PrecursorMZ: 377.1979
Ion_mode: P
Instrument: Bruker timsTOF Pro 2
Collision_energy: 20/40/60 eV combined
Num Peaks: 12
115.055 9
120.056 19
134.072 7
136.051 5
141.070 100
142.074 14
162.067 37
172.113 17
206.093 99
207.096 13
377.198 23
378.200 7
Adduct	[M+H]+
Formula	C22H24N4O2
Smiles	c1(NC(=O)N(C)Cc2cccc3ccccc23)cccnc1N1CCOCC1
